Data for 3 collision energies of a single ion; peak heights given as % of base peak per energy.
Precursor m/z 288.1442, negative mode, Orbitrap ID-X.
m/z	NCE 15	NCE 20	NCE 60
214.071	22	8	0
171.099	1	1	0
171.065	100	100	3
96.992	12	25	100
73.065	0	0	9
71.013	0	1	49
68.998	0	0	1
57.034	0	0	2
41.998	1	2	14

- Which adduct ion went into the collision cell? [M-H]-
- Base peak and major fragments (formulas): 214.071 C9H12NO5-; 71.013 C3H3O2-; 41.998 CNO-
- Determine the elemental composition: C13H23NO6
- Give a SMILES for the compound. O(C(=O)CC(NC(=O)OC(C)(C)C)C(=O)O)C(C)(C)C
- What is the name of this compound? BOC-D-ASP(OTBU)-OH
